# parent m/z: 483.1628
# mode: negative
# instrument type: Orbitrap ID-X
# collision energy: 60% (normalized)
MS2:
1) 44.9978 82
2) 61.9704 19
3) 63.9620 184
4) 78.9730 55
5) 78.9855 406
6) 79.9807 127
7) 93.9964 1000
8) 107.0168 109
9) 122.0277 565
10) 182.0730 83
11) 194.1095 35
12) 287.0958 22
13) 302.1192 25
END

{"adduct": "[M+HCOO]-", "formula": "C21H30N2O4S2", "name": "Mibampator", "smiles": "CC(CNS(=O)(=O)C(C)C)c1ccc(-c2ccc(CCNS(C)(=O)=O)cc2)cc1"}
